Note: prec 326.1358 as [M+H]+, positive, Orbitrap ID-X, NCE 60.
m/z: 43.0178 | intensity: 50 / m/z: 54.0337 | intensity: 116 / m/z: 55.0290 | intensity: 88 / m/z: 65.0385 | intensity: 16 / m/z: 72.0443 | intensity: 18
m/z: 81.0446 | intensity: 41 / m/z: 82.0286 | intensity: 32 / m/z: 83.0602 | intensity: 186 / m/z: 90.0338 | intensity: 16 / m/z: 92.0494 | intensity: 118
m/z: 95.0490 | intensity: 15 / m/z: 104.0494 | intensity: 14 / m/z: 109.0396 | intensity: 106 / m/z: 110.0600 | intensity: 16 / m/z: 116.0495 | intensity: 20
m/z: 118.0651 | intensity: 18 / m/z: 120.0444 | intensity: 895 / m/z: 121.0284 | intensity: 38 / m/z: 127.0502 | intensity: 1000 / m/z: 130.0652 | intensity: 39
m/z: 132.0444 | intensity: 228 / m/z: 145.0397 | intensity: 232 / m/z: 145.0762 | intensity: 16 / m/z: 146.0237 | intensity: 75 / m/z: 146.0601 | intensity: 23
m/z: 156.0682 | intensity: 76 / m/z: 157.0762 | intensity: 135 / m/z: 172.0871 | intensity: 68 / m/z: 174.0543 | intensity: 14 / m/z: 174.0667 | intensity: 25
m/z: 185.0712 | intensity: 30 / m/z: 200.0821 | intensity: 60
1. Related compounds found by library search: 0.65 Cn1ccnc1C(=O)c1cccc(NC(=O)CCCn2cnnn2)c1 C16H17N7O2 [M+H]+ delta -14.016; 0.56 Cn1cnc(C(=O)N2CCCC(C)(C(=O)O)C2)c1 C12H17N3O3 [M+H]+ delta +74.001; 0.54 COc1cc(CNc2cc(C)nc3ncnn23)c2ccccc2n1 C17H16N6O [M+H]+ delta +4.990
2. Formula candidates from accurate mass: C15H15N7O2 (-0.6 ppm), C12H24NO7P (-1.6 ppm), C14H25ClFNO2S (+2.1 ppm); 25 CHNOPSFCl formulas within 5 ppm
3. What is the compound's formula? C15H15N7O2
4. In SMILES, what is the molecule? Cn1ccnc1C(=O)c1ccc(NC(=O)CCn2cnnn2)cc1
